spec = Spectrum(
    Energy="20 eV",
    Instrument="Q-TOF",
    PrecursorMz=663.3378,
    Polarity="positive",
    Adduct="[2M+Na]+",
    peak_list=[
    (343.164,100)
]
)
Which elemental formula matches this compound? C17H24N2O4. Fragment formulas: 343.164 C17H24N2NaO4+.
